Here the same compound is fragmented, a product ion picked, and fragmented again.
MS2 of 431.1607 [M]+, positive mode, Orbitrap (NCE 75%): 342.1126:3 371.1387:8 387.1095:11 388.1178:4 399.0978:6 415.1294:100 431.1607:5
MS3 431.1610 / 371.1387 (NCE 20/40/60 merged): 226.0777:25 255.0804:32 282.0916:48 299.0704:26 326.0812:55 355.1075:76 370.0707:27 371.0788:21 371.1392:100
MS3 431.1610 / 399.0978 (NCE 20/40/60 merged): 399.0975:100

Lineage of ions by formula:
C25H23N2O5+, minus C2H4O2 gives C23H19N2O3+
C25H23N2O5+, minus C2H8 gives C23H15N2O5+
Formula	C25H23N2O5+
Class	1-benzopyrans
Smiles	CN(C)c1ccc2c(-c3ccc(C(=O)O)cc3C(=O)O)c3ccc(=[N+](C)C)cc-3oc2c1
Name	5-carboxy methylrhodamine
